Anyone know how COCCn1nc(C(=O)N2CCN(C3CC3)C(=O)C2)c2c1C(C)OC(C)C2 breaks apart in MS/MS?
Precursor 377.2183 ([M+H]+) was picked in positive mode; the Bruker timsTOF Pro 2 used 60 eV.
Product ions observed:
BIG PEAKS, > 30 % at m/z 193.0979 [C10H13N2O2+],135.0561 [C7H7N2O+].
MID-SIZE PEAKS, 5–30 % at m/z 237.1239 [C12H17N2O3+],179.0819 [C9H11N2O2+],161.0712 [C9H9N2O+],149.0711 [C8H9N2O+].
SMALL PEAKS, ≤ 5 % at m/z 133.0765 [C8H9N2+],77.0396.
